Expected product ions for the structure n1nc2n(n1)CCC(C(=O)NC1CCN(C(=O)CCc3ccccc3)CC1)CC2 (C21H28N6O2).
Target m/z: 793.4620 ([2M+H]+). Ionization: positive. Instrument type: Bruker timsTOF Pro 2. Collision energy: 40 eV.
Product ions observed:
{"m_z": [397.235,369.230,327.206,265.178,214.122,137.072,84.080], "height": [100.0,11.3,4.6,4.2,2.5,3.0,2.2]}
CCS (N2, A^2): 269.5
